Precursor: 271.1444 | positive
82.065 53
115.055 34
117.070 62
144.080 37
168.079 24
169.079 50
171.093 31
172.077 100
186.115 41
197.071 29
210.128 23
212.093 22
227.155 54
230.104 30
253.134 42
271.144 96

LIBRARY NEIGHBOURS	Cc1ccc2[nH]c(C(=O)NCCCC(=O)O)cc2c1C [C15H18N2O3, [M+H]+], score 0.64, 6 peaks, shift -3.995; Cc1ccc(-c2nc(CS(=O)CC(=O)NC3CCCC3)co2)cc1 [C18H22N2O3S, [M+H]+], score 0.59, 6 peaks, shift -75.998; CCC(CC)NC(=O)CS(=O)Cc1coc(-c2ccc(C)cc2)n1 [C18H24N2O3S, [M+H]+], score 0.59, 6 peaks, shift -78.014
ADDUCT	[M+H]+
CANDIDATE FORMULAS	C16H18N2O2 (+1.1 ppm), C10H24Cl2N4 (-2.5 ppm), C10H20F2N2O4 (-7.4 ppm), C9H23FN4S2 (+8.5 ppm), C12H24ClFO3 (-9.9 ppm); 21 CHNOPSFCl formulas within 10 ppm
FORMULA	C16H18N2O2
SMILES	CCc1cccc2[nH]c(C(=O)NC34COCC3C4)cc12
NAME	rac-4-ethyl-N-[(1R,5R)-3-oxabicyclo[3.1.0]hexan-1-yl]-1H-indole-2-carboxamide
INSTRUMENT	Bruker timsTOF Pro 2
COLLISION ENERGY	stepped 20/40/60 eV
CCS	162.7
